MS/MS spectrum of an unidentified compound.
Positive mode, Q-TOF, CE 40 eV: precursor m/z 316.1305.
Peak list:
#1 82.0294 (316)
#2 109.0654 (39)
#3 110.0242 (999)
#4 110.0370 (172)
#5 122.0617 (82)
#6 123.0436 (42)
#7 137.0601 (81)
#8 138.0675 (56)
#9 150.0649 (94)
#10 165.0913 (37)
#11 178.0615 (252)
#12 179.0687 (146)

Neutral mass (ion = [M+H]+): 316.1305 - 1.0073 = 315.1232 Da.
10 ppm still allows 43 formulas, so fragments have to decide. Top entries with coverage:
C13H18FN3O5 +0.6 ppm, 100%
C9H17N9O2S +2.0 ppm, 100%
C16H17N3O4 +4.2 ppm, 100%
Fragment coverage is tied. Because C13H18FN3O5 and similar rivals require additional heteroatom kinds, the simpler C16H17N3O4 is chosen (+4.2 ppm; RDBE 10).
Explained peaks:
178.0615 C8H8N3O2+, loss of C8H10O2
165.0913 C10H13O2+, loss of C6H5N3O2
150.0649 C7H8N3O+, loss of C9H10O3
138.0675 C6H8N3O+, loss of C10H10O3
137.0601 C8H9O2+, loss of C8H9N3O2
123.0436 C7H7O2+, loss of C9H11N3O2
109.0654 C7H9O+, loss of C9H9N3O3
82.0294 C4H4NO+, loss of C12H14N2O3
Fragment-to-structure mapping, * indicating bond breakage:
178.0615 *C(C)c1nnc(-c2ocnc2C)o1
165.0913 *C(C)Oc1ccc(OCC)cc1
137.0601 *Oc1ccc(OCC)cc1
123.0436 *COc1ccc(O*)cc1
The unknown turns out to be 2-[1-(4-ethoxyphenoxy)ethyl]-5-(4-methyl-1,3-oxazol-5-yl)-1,3,4-oxadiazole; its formula is C16H17N3O4 and its SMILES is CCOc1ccc(OC(C)c2nnc(-c3ocnc3C)o2)cc1.
